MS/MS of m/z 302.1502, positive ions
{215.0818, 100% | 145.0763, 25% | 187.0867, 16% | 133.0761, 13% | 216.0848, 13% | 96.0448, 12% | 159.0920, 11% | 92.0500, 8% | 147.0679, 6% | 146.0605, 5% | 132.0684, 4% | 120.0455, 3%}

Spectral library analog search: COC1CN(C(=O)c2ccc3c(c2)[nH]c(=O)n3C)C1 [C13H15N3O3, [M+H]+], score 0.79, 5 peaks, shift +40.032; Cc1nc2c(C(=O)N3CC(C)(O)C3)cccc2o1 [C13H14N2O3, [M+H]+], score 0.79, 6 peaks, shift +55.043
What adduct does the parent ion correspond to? [M+H]+
Mass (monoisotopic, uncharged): 301.1426
Give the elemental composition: C16H19N3O3
What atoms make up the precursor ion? C16H20N3O3+
Assign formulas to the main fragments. 215.0818 C12H11N2O2+; 187.0867 C11H11N2O+; 145.0763 C9H9N2+; 133.0761 C8H9N2+; 96.0448 C5H6NO+
In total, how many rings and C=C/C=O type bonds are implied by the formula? 9
Anyone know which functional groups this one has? amide; nitrile; benzene ring; morpholine
Elucidated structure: N1(C(=O)c2cccc(NC(=O)CCCC#N)c2)CCOCC1
Instrument: Bruker timsTOF Pro 2
CE: 40 eV
Collision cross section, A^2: 169.2
